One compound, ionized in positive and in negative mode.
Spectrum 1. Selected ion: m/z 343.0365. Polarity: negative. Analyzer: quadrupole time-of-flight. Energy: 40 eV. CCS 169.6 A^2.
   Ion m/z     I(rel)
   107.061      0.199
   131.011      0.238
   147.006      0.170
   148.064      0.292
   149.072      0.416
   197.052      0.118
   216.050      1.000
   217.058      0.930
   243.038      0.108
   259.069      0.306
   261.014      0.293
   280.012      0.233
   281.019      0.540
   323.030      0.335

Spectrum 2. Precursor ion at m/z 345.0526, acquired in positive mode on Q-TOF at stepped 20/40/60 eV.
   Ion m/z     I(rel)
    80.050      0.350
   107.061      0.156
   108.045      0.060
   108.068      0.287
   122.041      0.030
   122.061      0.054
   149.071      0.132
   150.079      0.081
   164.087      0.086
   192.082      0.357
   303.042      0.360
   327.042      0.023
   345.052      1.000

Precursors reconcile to 344.0438 from 343.0365 as [M-H]-, 344.0453 from 345.0526 as [M+H]+.
What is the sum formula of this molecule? C14H11F3N2O3S. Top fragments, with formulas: from the [M-H]- precursor, 323.030 C14H9F2N2O3S-, 281.019 C12H7F2N2O2S-, 261.014 C12H6FN2O2S-, 149.072 C8H9N2O-, 148.064 C8H8N2O-. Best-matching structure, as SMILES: Fc1c(S(=O)(=O)Nc2cccc(NC(C)=O)c2)ccc(F)c1F.
